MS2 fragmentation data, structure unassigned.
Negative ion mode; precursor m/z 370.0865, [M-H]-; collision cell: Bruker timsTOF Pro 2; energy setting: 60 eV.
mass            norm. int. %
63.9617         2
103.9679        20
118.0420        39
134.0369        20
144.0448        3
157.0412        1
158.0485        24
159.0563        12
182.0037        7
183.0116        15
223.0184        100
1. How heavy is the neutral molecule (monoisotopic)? 371.0940
2. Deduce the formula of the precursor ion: C18H16N3O4S-
3. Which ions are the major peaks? 223.0184 C9H7N2O3S-; 183.0116 C8H7O3S-; 159.0563 C9H7N2O-
4. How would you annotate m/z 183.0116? C8H7O3S-
5. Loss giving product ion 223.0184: C9H9NO
6. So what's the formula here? C18H17N3O4S
7. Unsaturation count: 12
8. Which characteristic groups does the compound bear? aniline nitrogen; sulfonamide; benzene ring
9. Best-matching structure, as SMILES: Cc1ccc(-c2nnc(NS(=O)(=O)c3ccc4c(c3)CCO4)o2)c(C)c1
